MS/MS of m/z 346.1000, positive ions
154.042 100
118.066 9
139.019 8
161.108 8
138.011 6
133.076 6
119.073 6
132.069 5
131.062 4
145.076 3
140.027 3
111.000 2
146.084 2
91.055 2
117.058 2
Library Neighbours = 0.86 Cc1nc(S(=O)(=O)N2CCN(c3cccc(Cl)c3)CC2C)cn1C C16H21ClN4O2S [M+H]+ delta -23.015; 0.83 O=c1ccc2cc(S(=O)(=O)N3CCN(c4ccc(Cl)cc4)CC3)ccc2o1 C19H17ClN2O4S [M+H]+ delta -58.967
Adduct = [M+H]+
Formula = C14H20ClN3O3S
Fragments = 161.108 C10H13N2+; 154.042 C8H9ClN+; 138.011 C7H5ClN+; 133.076 C8H9N2+; 118.066 C8H8N+
Smiles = O=S(=O)(N1CCOCC1)N1CCN(c2ccccc2Cl)CC1
Instrument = Bruker timsTOF Pro 2
Collision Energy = 60 eV
